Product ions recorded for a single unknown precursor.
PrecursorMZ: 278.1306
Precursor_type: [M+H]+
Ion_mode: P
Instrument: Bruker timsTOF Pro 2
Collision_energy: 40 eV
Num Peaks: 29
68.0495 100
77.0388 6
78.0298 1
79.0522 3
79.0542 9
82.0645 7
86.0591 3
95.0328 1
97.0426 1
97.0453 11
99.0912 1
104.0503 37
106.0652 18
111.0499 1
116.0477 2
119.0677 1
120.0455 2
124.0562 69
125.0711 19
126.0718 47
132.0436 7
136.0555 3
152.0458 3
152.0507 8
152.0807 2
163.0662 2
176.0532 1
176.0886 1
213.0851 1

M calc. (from [M+H]+): 278.1306 - 1.0073 = 277.1233 Da
Candidates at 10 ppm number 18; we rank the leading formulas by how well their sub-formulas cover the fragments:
C7H13F2N9O +8.0 ppm, 92%
C14H16FN3O2 +2.4 ppm, 89%
C7H16FN9S -0.1 ppm, 84%
C11H17F2N3O3 -1.7 ppm, 78%
On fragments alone C14H16FN3O2 and C7H13F2N9O are a draw. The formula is C14H16FN3O2 (+2.4 ppm, RDBE 8).
Product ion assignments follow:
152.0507 C8H7FNO+, loss of C6H10N2O
132.0436 C8H6NO+, loss of C6H11FN2O
126.0718 C7H9FN+, loss of C7H8N2O2
125.0711 C6H9N2O+, loss of C8H8FNO
124.0562 C7H7FN+, loss of C7H10N2O2
106.0652 C7H8N+, loss of C7H9FN2O2
97.0453 C6H6F+, loss of C8H11N3O2
82.0645 C5H8N+, loss of C9H9FN2O2
68.0495 C4H6N+, loss of C10H11FN2O2
Explained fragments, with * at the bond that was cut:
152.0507 *C(=O)Nc1cccc(C)c1F
132.0436 *C(=O)Nc1cccc(C)c1*
126.0718 *Nc1cccc(C)c1F
125.0711 *C(=O)N(C)C(C)CC#N
The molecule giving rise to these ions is Cc1cccc(NC(=O)C(=O)N(C)C(C)CC#N)c1F (C14H16FN3O2).
